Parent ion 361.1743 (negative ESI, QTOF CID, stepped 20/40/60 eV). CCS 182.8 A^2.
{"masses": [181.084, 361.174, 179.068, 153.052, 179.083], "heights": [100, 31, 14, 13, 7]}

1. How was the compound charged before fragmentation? [M-H]-
2. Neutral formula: C20H24F2N2O2
3. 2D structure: O=C1CCC(NC(=O)C2(c3cc(F)cc(F)c3)CCCC2)C2(CCC2)N1
